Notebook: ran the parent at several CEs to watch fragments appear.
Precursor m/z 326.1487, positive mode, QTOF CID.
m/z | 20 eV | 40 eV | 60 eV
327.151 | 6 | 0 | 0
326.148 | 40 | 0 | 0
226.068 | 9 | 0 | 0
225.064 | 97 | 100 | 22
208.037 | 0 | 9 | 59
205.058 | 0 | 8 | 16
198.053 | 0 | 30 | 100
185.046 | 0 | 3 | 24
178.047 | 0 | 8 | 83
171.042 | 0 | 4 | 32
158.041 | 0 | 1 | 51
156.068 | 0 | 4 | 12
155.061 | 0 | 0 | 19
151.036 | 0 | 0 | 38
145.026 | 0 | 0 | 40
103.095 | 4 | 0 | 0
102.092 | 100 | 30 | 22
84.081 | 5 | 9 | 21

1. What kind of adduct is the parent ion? [M+H]+
2. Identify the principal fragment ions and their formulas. 225.064 C11H8F3N2+; 208.037 C11H5F3N+; 156.068 C10H8N2+; 145.026 C7H4F3+; 102.092 C5H12NO+; 84.081 C5H10N+
3. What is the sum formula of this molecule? C16H18F3N3O
4. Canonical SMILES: c1cc(C(F)(F)F)ccc1-c1n[nH]cc1CNC1CCC(O)C1
